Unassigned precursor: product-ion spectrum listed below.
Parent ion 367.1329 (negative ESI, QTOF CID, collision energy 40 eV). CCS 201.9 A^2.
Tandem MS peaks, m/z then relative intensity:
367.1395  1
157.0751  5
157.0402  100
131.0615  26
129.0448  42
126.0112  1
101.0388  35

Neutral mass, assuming [M-H]-: 367.1329 + 1.0073 = 368.1402 Da.
With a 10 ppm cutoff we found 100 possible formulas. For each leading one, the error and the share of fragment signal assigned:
C19H21N4O2P -0.1 ppm, 100%
C20H21ClN4O -0.6 ppm, 98%
C17H24N2O5S -1.1 ppm, 100%
On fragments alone C20H21ClN4O and C19H21N4O2P are a draw. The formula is C20H21ClN4O (-0.6 ppm, RDBE 12).
Taking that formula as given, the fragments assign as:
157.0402 C9H5N2O-, loss of C11H15ClN2
131.0615 C8H7N2-, loss of C12H13ClN2O
129.0448 C8H5N2-, loss of C12H15ClN2O
101.0388 C8H5-, loss of C12H15ClN4O
Bond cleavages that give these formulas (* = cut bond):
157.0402 *C(=O)Cc1n[nH]c2ccccc12
131.0615 *Cc1n[nH]c2ccccc12
129.0448 *Cc1n[nH]c2ccccc12
In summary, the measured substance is O=C(Cc1n[nH]c2ccccc12)N1CCCN(c2ccccc2Cl)CC1, of composition C20H21ClN4O.
